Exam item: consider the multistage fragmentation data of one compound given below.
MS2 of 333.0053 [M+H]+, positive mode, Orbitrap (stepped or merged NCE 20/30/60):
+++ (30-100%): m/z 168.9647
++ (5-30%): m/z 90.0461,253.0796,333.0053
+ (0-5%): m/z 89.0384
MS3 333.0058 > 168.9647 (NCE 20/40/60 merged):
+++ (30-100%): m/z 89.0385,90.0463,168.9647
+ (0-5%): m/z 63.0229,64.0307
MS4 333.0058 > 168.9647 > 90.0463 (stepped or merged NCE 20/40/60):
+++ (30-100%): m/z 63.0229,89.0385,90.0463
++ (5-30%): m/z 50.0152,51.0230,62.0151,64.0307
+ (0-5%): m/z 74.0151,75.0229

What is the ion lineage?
C15H14BrN2S+ -(C8H8N2S)-> C7H6Br+ -(Br)-> C7H6+
{"formula": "C15H13BrN2S", "name": "2-[(4-bromobenzyl)sulfanyl]-5-methyl-1H-benzimidazole", "smiles": "c1c(C)ccc2nc(SCc3ccc(Br)cc3)[nH]c12"}
